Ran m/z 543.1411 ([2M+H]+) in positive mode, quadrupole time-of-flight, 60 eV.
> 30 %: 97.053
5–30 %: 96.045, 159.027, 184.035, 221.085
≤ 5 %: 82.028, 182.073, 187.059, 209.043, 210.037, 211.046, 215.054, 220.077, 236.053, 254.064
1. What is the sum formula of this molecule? C15H13NO2S
2. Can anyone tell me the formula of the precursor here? C30H27N2O4S2+
3. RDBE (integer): 10
4. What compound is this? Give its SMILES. Cc1cnc(CS(=O)c2ccc3ccccc3c2)o1
